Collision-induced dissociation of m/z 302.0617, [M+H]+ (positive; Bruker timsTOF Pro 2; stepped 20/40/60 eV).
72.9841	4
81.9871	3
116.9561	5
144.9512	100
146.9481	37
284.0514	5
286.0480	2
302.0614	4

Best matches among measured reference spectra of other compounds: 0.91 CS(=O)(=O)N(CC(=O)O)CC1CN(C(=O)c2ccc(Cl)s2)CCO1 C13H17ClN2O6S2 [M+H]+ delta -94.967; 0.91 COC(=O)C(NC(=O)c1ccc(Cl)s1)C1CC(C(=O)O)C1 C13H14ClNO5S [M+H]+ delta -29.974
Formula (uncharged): C13H16ClNO3S
Elemental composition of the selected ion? C13H17ClNO3S+
Structural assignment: O=C(O)CCC1CCCN(C(=O)c2sccc2Cl)C1
